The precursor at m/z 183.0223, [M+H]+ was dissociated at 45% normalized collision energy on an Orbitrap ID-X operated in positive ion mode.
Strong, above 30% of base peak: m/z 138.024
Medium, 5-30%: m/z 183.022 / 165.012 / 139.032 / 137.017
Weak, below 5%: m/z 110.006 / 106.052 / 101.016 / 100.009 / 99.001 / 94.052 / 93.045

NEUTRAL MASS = 182.0150
FORMULA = C7H6N2O2S
SMILES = O=C(O)Cc1csc2nccn12
